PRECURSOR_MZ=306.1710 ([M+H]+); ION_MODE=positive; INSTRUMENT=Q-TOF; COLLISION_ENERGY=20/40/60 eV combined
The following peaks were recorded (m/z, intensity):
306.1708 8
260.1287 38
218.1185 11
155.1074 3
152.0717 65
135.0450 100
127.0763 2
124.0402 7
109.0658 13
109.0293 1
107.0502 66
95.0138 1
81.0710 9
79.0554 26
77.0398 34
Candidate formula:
C17H23NO4
Groups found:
ester; amide; furan
Identify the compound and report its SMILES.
CCOC(=O)CC1(NC(=O)c2ccoc2C2CC2)CCCC1
